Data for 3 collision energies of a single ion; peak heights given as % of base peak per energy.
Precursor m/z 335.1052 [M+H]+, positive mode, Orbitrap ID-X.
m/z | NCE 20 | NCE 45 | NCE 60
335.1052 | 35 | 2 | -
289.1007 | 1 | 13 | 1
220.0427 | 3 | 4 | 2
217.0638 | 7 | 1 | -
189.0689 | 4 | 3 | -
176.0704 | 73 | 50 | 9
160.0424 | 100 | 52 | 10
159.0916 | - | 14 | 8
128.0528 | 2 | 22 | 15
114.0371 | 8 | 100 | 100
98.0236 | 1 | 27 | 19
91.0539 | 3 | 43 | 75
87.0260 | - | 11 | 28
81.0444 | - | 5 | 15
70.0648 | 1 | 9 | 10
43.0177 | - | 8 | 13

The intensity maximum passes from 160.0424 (C6H10NO2S+) at low energy to 114.0371 (C5H8NS+) at high energy.
{"formula": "C16H18N2O4S", "class": "Carboxylic acids and derivatives / Amino acids, peptides, and analogues", "smiles": "CC1(C)SC2C(NC(=O)Cc3ccccc3)C(=O)N2C1C(=O)O", "name": "penicillin g", "reported_from": "Penicillium chrysogenum, Penicillium rubrum"}
